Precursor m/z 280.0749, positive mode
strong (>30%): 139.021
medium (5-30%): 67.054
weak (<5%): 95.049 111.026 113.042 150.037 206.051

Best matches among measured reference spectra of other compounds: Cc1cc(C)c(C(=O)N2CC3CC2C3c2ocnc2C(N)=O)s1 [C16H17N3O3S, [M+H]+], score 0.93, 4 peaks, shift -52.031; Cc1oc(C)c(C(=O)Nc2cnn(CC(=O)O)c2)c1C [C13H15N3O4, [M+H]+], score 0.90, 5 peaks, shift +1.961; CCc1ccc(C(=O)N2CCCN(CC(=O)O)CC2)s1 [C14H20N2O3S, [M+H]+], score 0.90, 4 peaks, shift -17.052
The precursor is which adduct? [M+H]+
Formulas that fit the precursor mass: C12H13N3O3S (-0.5 ppm), C9H17ClF3NOS (+1.7 ppm), C7H14ClN7OS (+2.6 ppm), C20H9NO (-2.8 ppm), C9H14FN3O4S (-4.6 ppm); 21 CHNOPSFCl formulas within 5 ppm
Which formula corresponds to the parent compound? C12H13N3O3S
Moieties: carboxylic acid; amide; thiophene; pyrazole
SMILES: Cc1cc(C(=O)Nc2cnn(CC(=O)O)c2)sc1C
MS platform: Orbitrap ID-X
CE: 60% (normalized)
